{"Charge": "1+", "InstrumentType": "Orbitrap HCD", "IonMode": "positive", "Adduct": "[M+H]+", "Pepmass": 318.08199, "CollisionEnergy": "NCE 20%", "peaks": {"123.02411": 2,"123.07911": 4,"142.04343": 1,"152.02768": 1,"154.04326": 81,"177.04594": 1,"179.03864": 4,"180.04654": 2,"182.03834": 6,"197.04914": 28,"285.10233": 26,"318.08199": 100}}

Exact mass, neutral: 317.0747. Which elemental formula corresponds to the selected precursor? C14H13FN5OS+. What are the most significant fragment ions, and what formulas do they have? 179.03864 C7H7N4S+; 154.04326 C6H8N3S+. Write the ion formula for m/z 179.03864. C7H7N4S+. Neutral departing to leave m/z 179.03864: C7H6FNO. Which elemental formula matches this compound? C14H12FN5OS. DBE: 11. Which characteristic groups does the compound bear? aniline nitrogen; thioether; benzene ring; pyrimidine; aryl fluoride. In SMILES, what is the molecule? Cc1cc(N)nc(SCc2nnc(-c3ccc(F)cc3)o2)n1.
